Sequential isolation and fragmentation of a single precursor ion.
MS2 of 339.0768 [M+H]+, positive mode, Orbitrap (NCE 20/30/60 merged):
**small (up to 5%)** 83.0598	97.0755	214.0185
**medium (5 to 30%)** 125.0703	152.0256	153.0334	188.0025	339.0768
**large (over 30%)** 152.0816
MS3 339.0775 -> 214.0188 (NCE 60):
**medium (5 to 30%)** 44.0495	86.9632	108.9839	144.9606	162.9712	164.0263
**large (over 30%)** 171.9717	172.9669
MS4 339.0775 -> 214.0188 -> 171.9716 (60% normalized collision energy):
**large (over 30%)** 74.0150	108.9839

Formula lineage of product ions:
C15H17Cl2N4O+ -(C5H7N3O)-> C10H10Cl2N+ -(C3H6)-> C7H4Cl2N+
1. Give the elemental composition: C15H16Cl2N4O
2. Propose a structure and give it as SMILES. n1ccn(C)c(=O)c1N1CCN(c2cccc(Cl)c2Cl)CC1
3. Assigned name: 3-[4-(2,3-dichlorophenyl)piperazin-1-yl]-1-methyl-1,2-dihydropyrazin-2-one
